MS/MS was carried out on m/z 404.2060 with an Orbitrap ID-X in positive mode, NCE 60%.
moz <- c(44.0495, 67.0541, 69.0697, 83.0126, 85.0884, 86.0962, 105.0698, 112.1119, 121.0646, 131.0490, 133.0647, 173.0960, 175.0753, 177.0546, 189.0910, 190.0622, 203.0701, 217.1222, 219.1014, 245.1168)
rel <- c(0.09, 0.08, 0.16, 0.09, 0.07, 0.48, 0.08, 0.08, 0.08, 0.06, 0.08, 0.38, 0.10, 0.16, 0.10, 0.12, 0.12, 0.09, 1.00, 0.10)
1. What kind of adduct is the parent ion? [M+H]+
2. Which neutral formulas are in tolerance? C14H32F2N5O2PS (+1.2 ppm), C20H31F2NO3S (-1.4 ppm), C22H29NO6 (-1.9 ppm), C15H35ClN3O5P (-3.9 ppm); 41 CHNOPSFCl formulas within 5 ppm
3. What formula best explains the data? C22H29NO6
4. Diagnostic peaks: 86.0962 = leucine/isoleucine immonium
5. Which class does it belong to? Carboxylic acids and derivatives
6. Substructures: carboxylic acid; amide; benzene ring
7. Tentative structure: CCCc1cc(=O)oc2c(C)c(OC(C)C(=O)NC(C(=O)O)C(C)CC)ccc12
8. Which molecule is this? EiM07-16925
